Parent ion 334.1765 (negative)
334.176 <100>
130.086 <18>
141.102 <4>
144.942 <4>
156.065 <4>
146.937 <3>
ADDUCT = [M-H]-
NEUTRAL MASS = 335.1845
FORMULA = C17H25N3O4
NAME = 4-Methyl-2-(2-(3-oxo-2H,3H,5H,6H,7H,8H,9H-cyclohepta(C)pyridazin-2-YL)acetamido)pentanoic acid
SMILES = CC(C)CC(NC(=O)Cn1nc2c(cc1=O)CCCCC2)C(=O)O
INSTRUMENT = Orbitrap ID-X
COLLISION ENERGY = NCE 20
